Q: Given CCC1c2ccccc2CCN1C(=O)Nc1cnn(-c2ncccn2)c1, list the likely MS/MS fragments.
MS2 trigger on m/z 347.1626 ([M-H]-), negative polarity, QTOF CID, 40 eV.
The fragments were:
108.020 17 C4H2N3O-
118.041 5
130.065 3 C9H8N-
131.037 4 C6H3N4-
132.056 5
133.052 46 C6H5N4-
134.037 7 C6H4N3O-
158.098 23 C11H12N-
159.031 87
160.063 100 C7H6N5-
186.042 33 C8H4N5O-
347.164 4 C19H19N6O-
CCS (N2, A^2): 193.6
